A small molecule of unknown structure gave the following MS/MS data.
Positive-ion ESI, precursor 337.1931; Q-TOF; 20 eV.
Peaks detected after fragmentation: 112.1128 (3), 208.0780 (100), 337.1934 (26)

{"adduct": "[M+H]+", "neutral_mass": "336.1849", "precursor_ion": "C18H26FN2O3+", "fragments": "208.0780 C11H11FNO2+", "formula": "C18H25FN2O3", "rdbe": "7", "groups": "amide; alcohol; aniline nitrogen; benzene ring; morpholine; aryl fluoride", "smiles": "O=C(NC(CO)C1CCCC1)c1ccc(N2CCOCC2)c(F)c1"}
